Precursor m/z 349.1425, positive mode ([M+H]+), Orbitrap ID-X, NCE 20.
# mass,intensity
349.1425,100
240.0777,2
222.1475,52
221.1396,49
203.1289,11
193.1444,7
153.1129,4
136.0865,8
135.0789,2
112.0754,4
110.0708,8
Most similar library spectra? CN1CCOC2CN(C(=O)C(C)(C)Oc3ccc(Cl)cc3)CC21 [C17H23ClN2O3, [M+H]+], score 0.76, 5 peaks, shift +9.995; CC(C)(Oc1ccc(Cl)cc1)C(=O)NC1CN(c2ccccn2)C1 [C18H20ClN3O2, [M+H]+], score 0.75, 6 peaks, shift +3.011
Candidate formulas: C17H21ClN4O2 (-0.2 ppm), C9H23Cl2FN8O (-1.1 ppm), C22H20O4 (-2.7 ppm); 41 CHNOPSFCl formulas within 5 ppm
Determine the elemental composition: C17H21ClN4O2
Structural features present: amide, benzene ring, aryl chloride
Structure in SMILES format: Cc1ccc(NCCNC(=O)C(C)(C)Oc2ccc(Cl)cc2)nn1
